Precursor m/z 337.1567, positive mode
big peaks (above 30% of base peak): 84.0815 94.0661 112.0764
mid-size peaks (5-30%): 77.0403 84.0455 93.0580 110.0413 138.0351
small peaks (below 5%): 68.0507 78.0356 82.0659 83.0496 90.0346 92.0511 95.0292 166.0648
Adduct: [M+H]+
Formula: C17H21FN2O4
Diagnostic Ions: 84.0815 = tetrahydropyridinium (piperidine type)
Rdbe: 8
Groups: carboxylic acid; amide; benzene ring; piperidine; aryl fluoride
Smiles: CC(C)C(=O)N1CCC(C(=O)Nc2ccc(C(=O)O)cc2F)CC1
Instrument: Bruker timsTOF Pro 2
Collision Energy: 60 eV
Ccs: 184.9
